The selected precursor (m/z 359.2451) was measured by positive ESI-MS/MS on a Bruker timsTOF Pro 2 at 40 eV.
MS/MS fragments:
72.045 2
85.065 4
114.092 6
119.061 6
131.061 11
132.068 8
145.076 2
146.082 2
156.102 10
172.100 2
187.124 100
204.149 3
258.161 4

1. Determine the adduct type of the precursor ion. [M+H]+
2. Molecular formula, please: C20H30N4O2
3. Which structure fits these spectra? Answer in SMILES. CCC(C)C(NC(=O)CCNC(=O)C(C)(C)C)c1nc2ccccc2[nH]1
4. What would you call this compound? N-(2-{[1-(1H-1,3-benzodiazol-2-yl)-2-methylbutyl]carbamoyl}ethyl)-2,2-dimethylpropanamide
